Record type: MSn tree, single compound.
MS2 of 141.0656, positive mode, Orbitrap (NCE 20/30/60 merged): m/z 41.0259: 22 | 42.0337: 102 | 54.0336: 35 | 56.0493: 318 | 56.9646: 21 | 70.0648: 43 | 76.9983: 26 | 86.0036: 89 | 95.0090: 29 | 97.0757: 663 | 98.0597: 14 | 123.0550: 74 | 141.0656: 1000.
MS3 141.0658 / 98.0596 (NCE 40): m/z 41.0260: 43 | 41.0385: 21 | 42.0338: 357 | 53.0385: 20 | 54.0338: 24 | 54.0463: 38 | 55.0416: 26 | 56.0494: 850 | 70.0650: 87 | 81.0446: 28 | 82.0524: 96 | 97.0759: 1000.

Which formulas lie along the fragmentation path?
C6H9N2O2+, minus CHNO gives C5H8NO+
Name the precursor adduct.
[M+H]+
Which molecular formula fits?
C6H8N2O2
Resolved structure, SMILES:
Cc1c(C(=O)O)cnn1C
